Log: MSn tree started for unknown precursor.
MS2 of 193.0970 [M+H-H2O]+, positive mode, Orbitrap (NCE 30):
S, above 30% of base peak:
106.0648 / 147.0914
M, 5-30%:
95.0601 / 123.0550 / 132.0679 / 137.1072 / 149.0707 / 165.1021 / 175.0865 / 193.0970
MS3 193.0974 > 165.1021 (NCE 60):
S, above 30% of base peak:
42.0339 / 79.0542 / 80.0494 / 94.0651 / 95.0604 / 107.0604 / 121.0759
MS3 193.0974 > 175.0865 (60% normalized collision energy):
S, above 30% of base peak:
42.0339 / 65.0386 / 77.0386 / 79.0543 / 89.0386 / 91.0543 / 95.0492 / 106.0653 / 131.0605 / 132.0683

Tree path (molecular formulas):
C10H13N2O2+ -(CO)-> C9H13N2O+
C10H13N2O2+ -(H2O)-> C10H11N2O+
Formula: C10H14N2O3
Smiles: C1COCCC1c1nn(C)cc1C(=O)O
Name: 1-methyl-3-(oxan-4-yl)-1H-pyrazole-4-carboxylic acid
